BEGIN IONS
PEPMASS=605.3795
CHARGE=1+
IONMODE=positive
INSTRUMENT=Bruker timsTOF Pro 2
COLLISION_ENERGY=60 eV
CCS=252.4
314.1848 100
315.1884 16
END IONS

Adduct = [2M+Na]+
Formula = C16H25N3O2
Precursor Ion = C32H50N6NaO4+
Fragments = 314.1848 C16H25N3NaO2+
